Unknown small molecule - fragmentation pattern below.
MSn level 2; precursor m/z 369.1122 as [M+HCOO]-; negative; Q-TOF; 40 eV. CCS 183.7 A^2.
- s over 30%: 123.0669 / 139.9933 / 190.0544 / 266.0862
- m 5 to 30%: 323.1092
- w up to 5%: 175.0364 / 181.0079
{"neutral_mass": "324.1144", "precursor_ion": "C16H21N2O6S-", "fragments": "323.1092 C15H19N2O4S-, 266.0862 C13H16NO3S-, 190.0544 C7H12NO3S-, 139.9933 C6H4O2S-", "neutral_losses": "CH2O2 (formic acid from the adduct) to 323.1092", "formula": "C15H20N2O4S", "rdbe": "7", "groups": "amide, sulfonamide, benzene ring, morpholine", "smiles": "N(C)C(=O)c1ccc(S(=O)(=O)N2CCOCC2C2CC2)cc1", "name": "4-[(3-cyclopropylmorpholin-4-yl)sulfonyl]-N-methylbenzamide"}
